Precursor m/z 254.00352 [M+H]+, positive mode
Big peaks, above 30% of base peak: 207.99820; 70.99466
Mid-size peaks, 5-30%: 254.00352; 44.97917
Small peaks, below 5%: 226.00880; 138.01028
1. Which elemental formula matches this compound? C11H8ClNO2S
2. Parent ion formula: C11H9ClNO2S+
3. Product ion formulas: 207.99820 C10H7ClNS+
4. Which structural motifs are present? carboxylic acid; benzene ring; thiazole; aryl chloride
5. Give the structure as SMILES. O=C(O)Cc1csc(-c2cccc(Cl)c2)n1
6. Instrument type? Orbitrap ID-X
7. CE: merged NCE 20/30/60
